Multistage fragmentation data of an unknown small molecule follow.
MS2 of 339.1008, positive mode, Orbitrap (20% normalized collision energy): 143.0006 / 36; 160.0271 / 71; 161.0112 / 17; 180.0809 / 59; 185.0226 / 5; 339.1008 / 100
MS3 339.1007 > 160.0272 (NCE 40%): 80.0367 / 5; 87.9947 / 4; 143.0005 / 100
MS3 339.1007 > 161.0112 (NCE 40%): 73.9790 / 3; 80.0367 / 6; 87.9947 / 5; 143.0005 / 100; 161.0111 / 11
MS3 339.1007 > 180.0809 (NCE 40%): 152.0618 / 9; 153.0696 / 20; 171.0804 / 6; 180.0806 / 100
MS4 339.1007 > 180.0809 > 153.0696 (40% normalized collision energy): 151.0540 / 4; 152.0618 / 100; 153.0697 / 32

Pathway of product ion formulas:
C18H16ClN4O+ -(C13H9N)-> C5H7ClN3O+
C18H16ClN4O+ -(C5H6ClN3O)-> C13H10N+ -(CHN)-> C12H9+
Question: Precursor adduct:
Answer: [M+H]+
Question: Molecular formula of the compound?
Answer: C18H15ClN4O
Question: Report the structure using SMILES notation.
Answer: C(=O)(NN=Cc1ccc2c3c(cccc13)CC2)c1nn(C)cc1Cl
